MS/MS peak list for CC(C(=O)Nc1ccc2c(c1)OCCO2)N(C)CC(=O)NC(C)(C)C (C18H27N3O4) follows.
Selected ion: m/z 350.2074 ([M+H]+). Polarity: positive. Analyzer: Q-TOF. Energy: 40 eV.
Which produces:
70.065 268 C4H8N+
115.087 953 C5H11N2O+
164.071 484 C9H10NO2+
171.150 999 C9H19N2O+
178.086 74 C10H12NO2+
206.082 37 C11H12NO3+
249.124 29 C13H17N2O3+
